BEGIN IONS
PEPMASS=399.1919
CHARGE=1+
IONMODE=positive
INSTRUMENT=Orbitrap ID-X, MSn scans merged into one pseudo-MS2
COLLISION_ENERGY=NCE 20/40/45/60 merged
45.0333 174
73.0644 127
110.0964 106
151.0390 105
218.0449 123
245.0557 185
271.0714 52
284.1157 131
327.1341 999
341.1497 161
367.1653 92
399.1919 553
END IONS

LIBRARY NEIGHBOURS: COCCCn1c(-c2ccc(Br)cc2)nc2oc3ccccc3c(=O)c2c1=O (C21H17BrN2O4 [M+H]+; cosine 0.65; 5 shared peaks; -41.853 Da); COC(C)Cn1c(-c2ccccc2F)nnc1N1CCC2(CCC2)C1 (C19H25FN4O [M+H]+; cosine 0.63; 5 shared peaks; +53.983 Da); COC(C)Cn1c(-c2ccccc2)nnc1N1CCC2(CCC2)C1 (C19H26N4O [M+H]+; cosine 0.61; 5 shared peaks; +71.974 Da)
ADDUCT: [M+H]+
NEUTRAL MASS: 398.1842
CANDIDATE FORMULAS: C21H32FO2PS (+0.4 ppm), C14H28ClFN6O4 (+0.4 ppm), C13H28FN6O5P (+0.9 ppm), C22H26N2O5 (+1.1 ppm); 44 CHNOPSFCl formulas within 5 ppm
FORMULA: C22H26N2O5
PRECURSOR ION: C22H27N2O5+
SMILES: COCCCn1c(C2CCCCC2)nc2oc3cc(OC)ccc3c(=O)c2c1=O
